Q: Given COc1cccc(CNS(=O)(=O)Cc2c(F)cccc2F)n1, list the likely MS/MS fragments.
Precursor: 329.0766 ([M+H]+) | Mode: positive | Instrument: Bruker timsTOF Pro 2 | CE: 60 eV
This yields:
over 30%: m/z 127.0358 [C7H5F2+]
5 to 30%: m/z 101.0199, 107.0293 [C7H4F+]
up to 5%: m/z 77.0384 [C6H5+]
Ion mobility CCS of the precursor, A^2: 166.0
